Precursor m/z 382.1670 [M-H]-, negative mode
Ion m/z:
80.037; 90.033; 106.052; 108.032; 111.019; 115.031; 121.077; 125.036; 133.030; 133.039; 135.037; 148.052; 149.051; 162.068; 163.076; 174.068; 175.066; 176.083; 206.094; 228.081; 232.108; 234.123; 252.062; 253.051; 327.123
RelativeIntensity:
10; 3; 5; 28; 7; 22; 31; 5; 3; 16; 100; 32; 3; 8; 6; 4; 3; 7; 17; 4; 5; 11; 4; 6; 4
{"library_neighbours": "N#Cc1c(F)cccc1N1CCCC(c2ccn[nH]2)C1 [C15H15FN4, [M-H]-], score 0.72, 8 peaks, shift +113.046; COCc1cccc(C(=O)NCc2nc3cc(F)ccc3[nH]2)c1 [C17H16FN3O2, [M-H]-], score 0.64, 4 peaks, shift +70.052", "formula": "C20H22FN5O2", "fragments": "206.094 C10H12N3O2-; 135.037 C7H4FN2-; 121.077 C7H9N2-", "smiles": "N#Cc1c(F)cccc1N1CCCC(c2n[nH]cc2C(=O)N2CCOCC2)C1", "name": "2-fluoro-6-{3-[4-(morpholine-4-carbonyl)-1H-pyrazol-3-yl]piperidin-1-yl}benzonitrile", "instrument": "Bruker timsTOF Pro 2", "collision_energy": "60 eV", "ccs": "204.5"}
